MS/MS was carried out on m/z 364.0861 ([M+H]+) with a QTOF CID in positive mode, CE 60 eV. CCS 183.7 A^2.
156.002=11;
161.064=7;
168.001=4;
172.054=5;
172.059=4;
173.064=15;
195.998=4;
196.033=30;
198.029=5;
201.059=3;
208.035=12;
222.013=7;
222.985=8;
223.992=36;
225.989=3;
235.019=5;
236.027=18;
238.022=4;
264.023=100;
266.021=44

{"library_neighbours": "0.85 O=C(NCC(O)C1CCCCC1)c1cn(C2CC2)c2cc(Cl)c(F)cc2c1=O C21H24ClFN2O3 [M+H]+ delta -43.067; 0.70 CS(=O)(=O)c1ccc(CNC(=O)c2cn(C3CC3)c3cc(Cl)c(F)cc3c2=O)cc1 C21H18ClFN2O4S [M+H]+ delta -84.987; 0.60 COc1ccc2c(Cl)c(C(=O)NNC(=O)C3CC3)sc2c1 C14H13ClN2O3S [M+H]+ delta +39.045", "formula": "C17H15ClFN3O3", "fragments": "264.023 C13H8ClFNO2+; 236.027 C12H8ClFNO+; 223.992 C10H4ClFNO2+; 196.033 C10H8ClFN+; 173.064 C11H8FN+", "smiles": "NC(=O)C1(NC(=O)c2cn(C3CC3)c3cc(Cl)c(F)cc3c2=O)CC1"}
